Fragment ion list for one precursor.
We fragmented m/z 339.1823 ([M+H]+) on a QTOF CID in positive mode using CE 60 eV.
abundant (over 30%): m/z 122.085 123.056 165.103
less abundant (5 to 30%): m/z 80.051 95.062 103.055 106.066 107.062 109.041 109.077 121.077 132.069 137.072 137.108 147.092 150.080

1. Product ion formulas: 165.103 C9H13N2O+, 150.080 C8H10N2O+, 123.056 C6H7N2O+, 122.085 C7H10N2+, 121.077 C7H9N2+
2. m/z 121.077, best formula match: C7H9N2+
3. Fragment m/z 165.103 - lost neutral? C10H10N2O
4. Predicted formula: C19H22N4O2
5. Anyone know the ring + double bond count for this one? 11
6. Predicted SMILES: Cn1cc(C(=O)NCc2ncc(-c3ccccc3)o2)c(C(C)(C)C)n1
